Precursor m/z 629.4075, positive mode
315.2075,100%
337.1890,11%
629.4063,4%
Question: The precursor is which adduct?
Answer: [2M+H]+
Question: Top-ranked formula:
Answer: C19H26N2O2
Question: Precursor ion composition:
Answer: C38H53N4O4+
Question: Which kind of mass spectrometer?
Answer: Bruker timsTOF Pro 2
Question: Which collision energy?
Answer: 20 eV
Question: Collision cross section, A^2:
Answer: 250.2
